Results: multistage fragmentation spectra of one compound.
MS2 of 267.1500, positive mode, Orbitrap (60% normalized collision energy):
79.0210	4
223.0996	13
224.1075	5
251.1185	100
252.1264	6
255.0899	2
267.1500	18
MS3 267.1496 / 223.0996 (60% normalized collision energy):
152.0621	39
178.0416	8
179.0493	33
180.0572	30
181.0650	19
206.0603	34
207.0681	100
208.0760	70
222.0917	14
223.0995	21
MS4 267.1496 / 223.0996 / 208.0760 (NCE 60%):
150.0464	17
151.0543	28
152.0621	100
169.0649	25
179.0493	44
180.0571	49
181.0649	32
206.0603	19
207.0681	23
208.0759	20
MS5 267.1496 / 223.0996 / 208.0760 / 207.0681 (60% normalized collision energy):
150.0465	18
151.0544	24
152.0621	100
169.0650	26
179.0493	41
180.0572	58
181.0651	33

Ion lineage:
C17H19N2O+, minus C2H6N gives C15H13NO+, minus CH3 gives C14H10NO+, minus H gives C14H9NO+
1. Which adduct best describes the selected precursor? [M]+
2. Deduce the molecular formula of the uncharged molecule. C17H19N2O+
3. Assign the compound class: 1-benzopyrans
4. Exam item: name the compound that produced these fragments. 3,6-bis(dimethylamino)xanthylium
5. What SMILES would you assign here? CN(C)c1ccc2cc3ccc(=[N+](C)C)cc-3oc2c1
